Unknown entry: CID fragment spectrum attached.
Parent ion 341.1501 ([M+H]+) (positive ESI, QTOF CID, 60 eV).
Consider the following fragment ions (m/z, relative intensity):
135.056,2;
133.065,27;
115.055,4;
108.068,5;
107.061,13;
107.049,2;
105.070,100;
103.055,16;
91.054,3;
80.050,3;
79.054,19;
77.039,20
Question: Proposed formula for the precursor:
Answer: C19H21N2O4+
Question: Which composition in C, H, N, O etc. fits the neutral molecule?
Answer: C19H20N2O4
Question: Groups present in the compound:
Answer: amide, carbamate, benzene ring
Question: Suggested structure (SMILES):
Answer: C(=O)(Nc1ccc(NC(=O)C2CCOc3ccccc32)cc1)OCC
